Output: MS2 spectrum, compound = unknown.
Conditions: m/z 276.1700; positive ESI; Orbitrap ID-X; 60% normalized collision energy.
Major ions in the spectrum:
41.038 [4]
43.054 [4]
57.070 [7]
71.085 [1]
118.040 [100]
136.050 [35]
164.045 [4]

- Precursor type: [M+H]+
- So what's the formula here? C15H21N3O2
- Write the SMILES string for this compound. CCCCC(CC)COC(=O)c1ncnc2[nH]ccc12
